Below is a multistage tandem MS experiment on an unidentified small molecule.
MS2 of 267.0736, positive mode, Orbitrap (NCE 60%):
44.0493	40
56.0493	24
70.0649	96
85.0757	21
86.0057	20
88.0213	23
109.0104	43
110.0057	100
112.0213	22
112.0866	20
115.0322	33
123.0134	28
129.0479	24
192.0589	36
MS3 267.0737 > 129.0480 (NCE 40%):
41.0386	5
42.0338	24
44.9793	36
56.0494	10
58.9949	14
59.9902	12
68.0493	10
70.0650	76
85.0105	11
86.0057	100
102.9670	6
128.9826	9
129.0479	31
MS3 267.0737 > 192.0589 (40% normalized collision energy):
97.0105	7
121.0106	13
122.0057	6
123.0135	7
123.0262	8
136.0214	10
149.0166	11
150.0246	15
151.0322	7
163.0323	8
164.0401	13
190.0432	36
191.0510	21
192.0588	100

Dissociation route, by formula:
C11H15N4S2+ -(C6H6N2S)-> C5H9N2S+
C11H15N4S2+ -(C2H5NS)-> C9H10N3S+
- Precursor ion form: [M+H]+
- Molecular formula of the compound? C11H14N4S2
- Can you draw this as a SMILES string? c1csc(C2=NN=C(N3CCNCC3)SC2)c1
- Name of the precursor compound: ZERENEX ZXG007313
